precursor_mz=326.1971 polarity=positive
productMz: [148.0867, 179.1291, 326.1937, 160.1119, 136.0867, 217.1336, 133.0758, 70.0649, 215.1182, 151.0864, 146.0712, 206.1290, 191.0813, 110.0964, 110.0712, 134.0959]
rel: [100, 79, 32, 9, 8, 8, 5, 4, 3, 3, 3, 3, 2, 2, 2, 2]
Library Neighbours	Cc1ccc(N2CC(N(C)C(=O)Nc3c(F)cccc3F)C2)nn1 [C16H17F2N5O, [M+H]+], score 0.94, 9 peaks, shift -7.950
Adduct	[M+H]+
Candidate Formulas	C10H27N7O3S (+0.7 ppm), C14H28FNO6 (-0.7 ppm), C18H23N5O (-1.3 ppm), C15H32FNOS2 (-3.4 ppm); 10 CHNOPSFCl formulas within 5 ppm
Formula	C18H23N5O
Fragments	217.1336 C13H17N2O+, 179.1291 C9H15N4+, 148.0867 C8H10N3+, 136.0867 C7H10N3+, 133.0758 C8H9N2+
Smiles	Cc1cc(C)cc(NC(=O)N(C)C2CN(c3ccc(C)nn3)C2)c1
Name	1-(3,5-dimethylphenyl)-3-methyl-3-[1-(6-methylpyridazin-3-yl)azetidin-3-yl]urea
Instrument	Orbitrap ID-X
Collision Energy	NCE 30
